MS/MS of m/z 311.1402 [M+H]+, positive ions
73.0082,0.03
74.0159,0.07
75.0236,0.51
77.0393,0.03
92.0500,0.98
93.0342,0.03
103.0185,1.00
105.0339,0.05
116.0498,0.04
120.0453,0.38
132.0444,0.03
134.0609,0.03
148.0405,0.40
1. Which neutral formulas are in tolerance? C18H18N2O3 (+3.8 ppm), C10H23ClN6OS (-4.3 ppm), C16H20F2N2S (+4.5 ppm), C14H22F3O2P (+6.4 ppm), C13H16F2N6O (-7.9 ppm); 38 CHNOPSFCl formulas within 10 ppm
2. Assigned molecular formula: C18H18N2O3
3. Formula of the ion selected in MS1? C18H19N2O3+
4. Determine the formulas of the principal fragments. 148.0405 C8H6NO2+; 120.0453 C7H6NO+; 103.0185 C7H3O+; 92.0500 C6H6N+; 75.0236 C6H3+
5. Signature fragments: 105.0339 = benzoyl, 77.0393 = phenyl
6. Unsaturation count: 11
7. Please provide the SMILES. c1c(C(N)=O)cccc1C(=O)N1CCC(Oc2ccccc2)C1
8. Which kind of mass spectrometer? Bruker timsTOF Pro 2
9. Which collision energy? 60 eV
10. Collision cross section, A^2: 176.7
